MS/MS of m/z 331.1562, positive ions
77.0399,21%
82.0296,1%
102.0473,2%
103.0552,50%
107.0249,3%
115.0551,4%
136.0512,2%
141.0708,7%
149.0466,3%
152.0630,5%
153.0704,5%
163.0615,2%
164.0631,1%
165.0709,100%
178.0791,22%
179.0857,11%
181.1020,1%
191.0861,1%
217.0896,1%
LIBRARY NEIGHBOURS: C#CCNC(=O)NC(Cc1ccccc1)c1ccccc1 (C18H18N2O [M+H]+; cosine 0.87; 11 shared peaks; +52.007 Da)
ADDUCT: [M+H]+
CANDIDATE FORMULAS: C14H23ClF4N2 (+1.0 ppm), C20H18N4O (+2.6 ppm), C14H25F3O3S (+3.9 ppm), C9H26N6O3S2 (-5.6 ppm); 50 CHNOPSFCl formulas within 10 ppm
FORMULA: C20H18N4O
DIAGNOSTIC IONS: 77.0399 = phenyl
SMILES: Cc1noc2ncnc(NCC(c3ccccc3)c3ccccc3)c12
INSTRUMENT: Bruker timsTOF Pro 2
COLLISION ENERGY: 60 eV
CCS: 178.4
